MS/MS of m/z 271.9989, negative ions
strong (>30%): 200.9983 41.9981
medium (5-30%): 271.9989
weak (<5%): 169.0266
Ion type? [M-H]-. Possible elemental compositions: C7H5FN5O4P (-0.5 ppm), C9H9ClN3O3P (-3.0 ppm), C11H6F3NO2S (-3.5 ppm); 20 CHNOPSFCl formulas within 5 ppm. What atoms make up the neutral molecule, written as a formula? C11H6F3NO2S. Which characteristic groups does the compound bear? imide; thioether; benzene ring; trifluoromethyl. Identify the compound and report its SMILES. C1(=O)NC(=O)C(=Cc2cccc(C(F)(F)F)c2)S1. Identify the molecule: TCS-PIM-1-4a. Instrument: Orbitrap ID-X. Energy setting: NCE 30.
